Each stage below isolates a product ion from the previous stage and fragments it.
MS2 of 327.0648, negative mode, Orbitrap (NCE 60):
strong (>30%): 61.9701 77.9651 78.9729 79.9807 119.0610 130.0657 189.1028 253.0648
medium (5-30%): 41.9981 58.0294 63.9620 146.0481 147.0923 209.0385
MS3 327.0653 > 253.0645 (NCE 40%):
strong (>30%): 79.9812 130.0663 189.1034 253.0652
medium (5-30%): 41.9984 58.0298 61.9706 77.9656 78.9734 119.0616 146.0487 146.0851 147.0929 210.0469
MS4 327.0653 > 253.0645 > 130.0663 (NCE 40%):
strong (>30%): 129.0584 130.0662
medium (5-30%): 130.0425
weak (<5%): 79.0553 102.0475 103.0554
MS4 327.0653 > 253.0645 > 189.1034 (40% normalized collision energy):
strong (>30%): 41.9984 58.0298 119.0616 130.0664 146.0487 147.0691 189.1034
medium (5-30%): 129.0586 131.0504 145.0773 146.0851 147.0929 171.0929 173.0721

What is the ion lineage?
C13H15N2O6S- -(C2H2O3)-> C11H13N2O3S- -(C2H5NO3S)-> C9H8N-
{"adduct": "[M-H]-", "formula": "C13H16N2O6S", "smiles": "CC(=O)N1CCCc2cc(S(=O)(=O)NOCC(=O)O)ccc21"}
